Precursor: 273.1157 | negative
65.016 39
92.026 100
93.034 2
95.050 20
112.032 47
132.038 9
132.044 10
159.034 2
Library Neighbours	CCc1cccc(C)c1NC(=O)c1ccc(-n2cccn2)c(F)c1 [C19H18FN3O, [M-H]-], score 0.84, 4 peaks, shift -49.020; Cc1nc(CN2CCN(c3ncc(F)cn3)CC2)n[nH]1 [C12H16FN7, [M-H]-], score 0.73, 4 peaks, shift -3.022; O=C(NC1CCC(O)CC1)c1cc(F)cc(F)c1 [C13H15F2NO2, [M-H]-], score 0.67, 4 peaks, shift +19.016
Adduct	[M-H]-
Formula	C11H16F2N4O2
Fragments	132.038 C4H4F2N3-, 112.032 C4H3FN3-, 95.050 C6H7O-, 92.026 C4H2N3-
Rdbe	5
Groups	alcohol; urea; pyrazole
Name	1-[1-(difluoromethyl)-1H-pyrazol-4-yl]-3-{[(1R,2S)-2-hydroxycyclopentyl]methyl}urea
Smiles	FC(F)n1cc(NC(=O)NCC2CCCC2O)cn1
Instrument	Bruker timsTOF Pro 2
Collision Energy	40 eV
Ccs	161.3
